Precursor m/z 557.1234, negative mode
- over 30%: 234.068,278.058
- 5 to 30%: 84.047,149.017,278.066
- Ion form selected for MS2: [2M-H]-
- Neutral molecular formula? C14H14ClNO3
- What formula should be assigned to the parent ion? C28H27Cl2N2O6-
- Count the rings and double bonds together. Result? 8
- Annotated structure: O=C(O)C1CC1C(=O)NC1CCc2c(Cl)cccc21
- MS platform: Bruker timsTOF Pro 2
- Collision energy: 40 eV
- Collision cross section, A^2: 222.7
